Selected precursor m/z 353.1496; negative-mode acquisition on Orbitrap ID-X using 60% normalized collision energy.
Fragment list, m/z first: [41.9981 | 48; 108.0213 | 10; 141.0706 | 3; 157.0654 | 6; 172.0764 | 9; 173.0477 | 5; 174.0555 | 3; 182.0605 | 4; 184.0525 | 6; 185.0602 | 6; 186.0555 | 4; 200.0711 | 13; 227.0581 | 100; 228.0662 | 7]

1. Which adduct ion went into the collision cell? [M-H]-
2. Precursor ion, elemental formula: C20H21N2O4-
3. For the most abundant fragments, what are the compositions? 227.0581 C13H9NO3-, 200.0711 C12H10NO2-, 172.0764 C11H10NO-, 108.0213 C6H4O2-, 41.9981 CNO-
4. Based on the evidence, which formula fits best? C20H22N2O4
5. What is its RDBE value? 11
6. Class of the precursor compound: Benzenoids > Benzene and substituted derivatives > Biphenyls and derivatives
7. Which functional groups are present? amide; phenol; carbamate; benzene ring
8. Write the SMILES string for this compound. NC(=O)c1cccc(-c2cc(OC(=O)NC3CCCCC3)ccc2O)c1
